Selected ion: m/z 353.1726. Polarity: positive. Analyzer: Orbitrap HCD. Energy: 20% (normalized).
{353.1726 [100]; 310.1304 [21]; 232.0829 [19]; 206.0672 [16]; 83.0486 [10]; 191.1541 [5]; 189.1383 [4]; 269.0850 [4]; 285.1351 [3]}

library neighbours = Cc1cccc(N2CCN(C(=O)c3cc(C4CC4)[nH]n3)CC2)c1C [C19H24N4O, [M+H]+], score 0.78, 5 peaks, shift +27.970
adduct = [M+H]+
formula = C18H20N6O2
fragments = 310.1304 C16H16N5O2+, 232.0829 C10H10N5O2+, 206.0672 C8H8N5O2+, 191.1541 C12H19N2+, 83.0486 C5H7O+
smiles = Cc1cccc(N2CCN(C(=O)c3[nH]nc4c(=O)[nH]cnc34)CC2)c1C
